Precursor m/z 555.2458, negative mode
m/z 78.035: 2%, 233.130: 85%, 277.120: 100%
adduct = [2M-H]-
formula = C14H18N2O4
smiles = CC1(C)CC(NC(=O)c2cccc(C(=O)O)n2)CCO1
instrument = Bruker timsTOF Pro 2
collision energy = stepped 20/40/60 eV
ccs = 239.4
